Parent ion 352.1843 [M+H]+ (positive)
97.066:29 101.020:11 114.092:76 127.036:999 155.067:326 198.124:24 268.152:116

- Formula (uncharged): C18H23F2N3O2
- Best-matching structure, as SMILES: CCC(NC(c1nc(C)no1)C1CCOCC1)c1ccc(F)cc1F
- MS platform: Bruker timsTOF Pro 2
- Which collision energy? 20/40/60 eV combined
- Collision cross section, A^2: 176.5
